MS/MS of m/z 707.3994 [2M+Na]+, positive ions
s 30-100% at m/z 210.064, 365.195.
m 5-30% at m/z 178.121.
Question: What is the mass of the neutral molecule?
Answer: 342.2056
Question: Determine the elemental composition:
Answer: C19H26N4O2
Question: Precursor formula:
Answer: C38H52N8NaO4+
Question: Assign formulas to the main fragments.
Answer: 365.195 C19H26N4NaO2+, 210.064 C10H9N3NaO+, 178.121 C9H17NNaO+
Question: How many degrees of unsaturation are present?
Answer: 9
Question: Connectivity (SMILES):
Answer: Cn1c(CNC(=O)N2CCC(OCC3CC3)CC2)nc2ccccc21
Question: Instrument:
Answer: Bruker timsTOF Pro 2
Question: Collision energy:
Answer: 60 eV
Question: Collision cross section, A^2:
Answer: 271.6
